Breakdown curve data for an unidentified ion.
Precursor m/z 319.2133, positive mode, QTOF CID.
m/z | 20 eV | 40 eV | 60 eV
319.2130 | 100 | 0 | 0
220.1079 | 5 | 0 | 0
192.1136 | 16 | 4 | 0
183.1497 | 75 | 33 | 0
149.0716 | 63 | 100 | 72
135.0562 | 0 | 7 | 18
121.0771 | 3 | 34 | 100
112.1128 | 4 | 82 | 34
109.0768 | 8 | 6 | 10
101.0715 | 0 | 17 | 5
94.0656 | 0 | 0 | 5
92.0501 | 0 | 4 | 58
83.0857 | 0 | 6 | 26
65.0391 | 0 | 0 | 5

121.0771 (C7H9N2+) becomes the base peak at high energy, while 319.2130 (C17H27N4O2+) holds that role at low energy.
{"adduct": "[M+H]+", "fragments": "192.1136 C10H14N3O+; 183.1497 C10H19N2O+; 149.0716 C8H9N2O+; 135.0562 C7H7N2O+; 121.0771 C7H9N2+; 112.1128 C7H14N+; 109.0768 C6H9N2+; 101.0715 C4H9N2O+", "formula": "C17H26N4O2", "smiles": "n1c(C)cccc1NC(=O)CN(C)CC(=O)NC1CCCCC1"}
